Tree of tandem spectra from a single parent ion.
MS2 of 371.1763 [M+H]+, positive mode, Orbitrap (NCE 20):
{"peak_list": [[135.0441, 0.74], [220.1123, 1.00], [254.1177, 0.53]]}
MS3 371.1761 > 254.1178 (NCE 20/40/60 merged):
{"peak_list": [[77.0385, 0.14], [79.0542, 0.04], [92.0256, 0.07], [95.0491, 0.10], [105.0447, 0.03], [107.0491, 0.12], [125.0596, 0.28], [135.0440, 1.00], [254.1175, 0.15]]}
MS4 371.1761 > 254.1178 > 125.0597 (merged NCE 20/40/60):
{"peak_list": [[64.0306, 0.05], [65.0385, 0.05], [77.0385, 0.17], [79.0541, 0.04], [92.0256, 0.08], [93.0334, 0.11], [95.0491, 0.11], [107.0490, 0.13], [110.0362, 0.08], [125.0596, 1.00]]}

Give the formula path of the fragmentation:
C24H23N2O2+ -(C8H7N)-> C16H16NO2+
1. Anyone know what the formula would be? C24H22N2O2
2. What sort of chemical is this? Indoles and derivatives
3. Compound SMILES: COc1cccc(C(=O)NCC(c2ccccc2)c2c[nH]c3ccccc23)c1
